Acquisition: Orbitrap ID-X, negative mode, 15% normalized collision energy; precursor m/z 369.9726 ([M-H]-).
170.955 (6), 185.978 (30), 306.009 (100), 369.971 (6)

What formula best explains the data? C13H10ClN3O4S2
Structural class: Amino acids, peptides, and analogues
Enter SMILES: CN1C(C(=O)Nc2ccccn2)=C(O)c2sc(Cl)cc2S1(=O)=O
Identify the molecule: Lornoxicam
